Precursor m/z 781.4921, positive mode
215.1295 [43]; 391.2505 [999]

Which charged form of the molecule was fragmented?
[2M+H]+
Assigned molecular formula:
C24H30N4O
Can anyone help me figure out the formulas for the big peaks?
391.2505 C24H31N4O+, 215.1295 C12H15N4+
Assigned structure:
n12c(Cc3ccccc3)nnc1CN(C(=O)CC1C3CC4CC(C3)CC1C4)CC2
Instrument:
Bruker timsTOF Pro 2
CE:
60 eV
Collision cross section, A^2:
284.1
